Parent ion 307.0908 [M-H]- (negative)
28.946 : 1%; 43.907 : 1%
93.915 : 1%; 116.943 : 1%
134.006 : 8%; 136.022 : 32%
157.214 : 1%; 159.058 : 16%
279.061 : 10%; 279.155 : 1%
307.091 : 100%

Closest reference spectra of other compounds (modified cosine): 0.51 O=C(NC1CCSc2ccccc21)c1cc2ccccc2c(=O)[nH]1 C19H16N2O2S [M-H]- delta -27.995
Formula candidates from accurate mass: C18H16N2OS (-0.8 ppm), C12H21ClF4S (-2.6 ppm), C16H21O2PS (-6.2 ppm), C10H12F4N6O (-9.1 ppm); 54 CHNOPSFCl formulas within 10 ppm
Determine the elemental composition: C18H16N2OS
Top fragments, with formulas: 279.061 C16H11N2OS-; 136.022 C7H6NS-; 134.006 C7H4NS-
Index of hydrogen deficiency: 12
Structure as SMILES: O=C(NC1CCSc2ccccc21)c1cc2ccccc2[nH]1
Which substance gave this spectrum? N-(3,4-dihydro-2H-1-benzothiopyran-4-yl)-1H-indole-2-carboxamide
MS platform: Bruker timsTOF Pro 2
Collision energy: stepped 20/40/60 eV
Collision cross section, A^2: 184.6
